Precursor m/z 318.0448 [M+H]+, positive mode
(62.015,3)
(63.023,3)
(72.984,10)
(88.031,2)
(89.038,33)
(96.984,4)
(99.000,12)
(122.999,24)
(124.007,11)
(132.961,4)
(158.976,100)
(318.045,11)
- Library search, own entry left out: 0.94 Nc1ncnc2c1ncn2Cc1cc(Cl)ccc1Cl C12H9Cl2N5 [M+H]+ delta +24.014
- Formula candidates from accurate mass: C17H13Cl2NO (+0.3 ppm), C10H12ClF4N3S (-0.4 ppm), C16H13ClNO2P (+0.9 ppm), C15H9ClFN3O2 (+2.5 ppm), C8H17ClN3O4PS (+2.9 ppm); 32 CHNOPSFCl formulas within 5 ppm
- Provide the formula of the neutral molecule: C17H13Cl2NO
- Key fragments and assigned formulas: 158.976 C7H5Cl2+; 124.007 C7H5Cl+; 122.999 C7H4Cl+; 89.038 C7H5+
- Which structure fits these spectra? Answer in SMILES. O=c1cc(C)c2ccccc2n1Cc1ccc(Cl)cc1Cl
- Library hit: 1-(2,4-dichlorobenzyl)-4-methyl-2(1H)-quinolinone
- Which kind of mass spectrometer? Orbitrap ID-X, MSn scans merged into one pseudo-MS2
- Collision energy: stepped or merged NCE 20/30/40/60
